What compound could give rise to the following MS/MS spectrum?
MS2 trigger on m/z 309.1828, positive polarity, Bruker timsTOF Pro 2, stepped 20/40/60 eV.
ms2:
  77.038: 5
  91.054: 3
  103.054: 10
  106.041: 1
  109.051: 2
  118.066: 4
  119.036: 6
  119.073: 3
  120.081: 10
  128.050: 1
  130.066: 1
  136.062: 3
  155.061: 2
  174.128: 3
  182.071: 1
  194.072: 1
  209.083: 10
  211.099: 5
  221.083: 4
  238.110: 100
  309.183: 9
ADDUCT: [M+H]+
PRECURSOR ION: C17H21N6+
FORMULA: C17H20N6
RDBE: 11
GROUPS: tertiary amine; aniline nitrogen; benzene ring; pyrrolidine; pyrazole; pyrimidine
SMILES: c1ccc(C(CNc2ncnc3[nH]ncc23)N2CCCC2)cc1
